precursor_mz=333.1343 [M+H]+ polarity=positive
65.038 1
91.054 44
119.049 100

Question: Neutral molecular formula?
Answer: C19H16N4O2
Question: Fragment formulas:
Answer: 119.049 C8H7O+; 91.054 C7H7+
Question: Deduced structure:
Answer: Cc1ccc(C(=O)Nc2ccccc2NC(=O)c2ccnnc2)cc1
Question: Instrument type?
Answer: Bruker timsTOF Pro 2
Question: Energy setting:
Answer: 40 eV
Question: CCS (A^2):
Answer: 186.3
